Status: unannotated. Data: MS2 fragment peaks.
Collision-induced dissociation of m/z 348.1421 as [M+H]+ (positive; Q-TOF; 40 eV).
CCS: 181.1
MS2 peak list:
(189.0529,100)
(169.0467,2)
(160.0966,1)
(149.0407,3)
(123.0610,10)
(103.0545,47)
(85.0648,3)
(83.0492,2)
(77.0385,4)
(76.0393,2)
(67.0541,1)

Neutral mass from [M+H]+: 348.1421 - 1.0073 = 347.1348 Da.
Of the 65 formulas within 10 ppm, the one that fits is C16H20F3NO4 (+1.1 ppm, RDBE 6).
Consistent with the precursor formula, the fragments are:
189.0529 C9H8F3O+, loss of C7H13NO3
103.0545 C8H7+, loss of C8H14F3NO4
77.0385 C6H5+, loss of C10H16F3NO4; phenyl
The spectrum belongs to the C16H20F3NO4 compound CC(NC(=O)COCC1CCOC1)c1ccc(OC(F)(F)F)cc1.
